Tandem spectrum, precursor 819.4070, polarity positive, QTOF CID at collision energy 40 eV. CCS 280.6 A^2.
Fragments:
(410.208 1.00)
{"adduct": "[2M+H]+", "neutral_mass": "409.2002", "formula": "C23H27N3O4"}
